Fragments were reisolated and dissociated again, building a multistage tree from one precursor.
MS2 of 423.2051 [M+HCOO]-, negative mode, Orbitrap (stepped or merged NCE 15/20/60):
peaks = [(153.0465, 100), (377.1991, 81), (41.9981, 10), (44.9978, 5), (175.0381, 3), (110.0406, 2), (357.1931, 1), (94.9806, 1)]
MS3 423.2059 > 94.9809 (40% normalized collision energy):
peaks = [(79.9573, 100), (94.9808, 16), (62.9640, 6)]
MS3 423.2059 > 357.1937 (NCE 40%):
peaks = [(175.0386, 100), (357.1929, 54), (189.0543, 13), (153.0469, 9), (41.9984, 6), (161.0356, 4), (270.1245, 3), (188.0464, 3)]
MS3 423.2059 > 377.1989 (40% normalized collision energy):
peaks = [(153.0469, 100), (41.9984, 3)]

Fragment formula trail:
C20H28FN4O5- -(CH3FO2)-> C19H25N4O3-
C20H28FN4O5- -(CH2O2)-> C19H26FN4O3-
formula: C19H27FN4O3
smiles: NC(=O)c1ccc(F)c(NC(=O)NCC2(N3CCOCC3)CCCCC2)c1
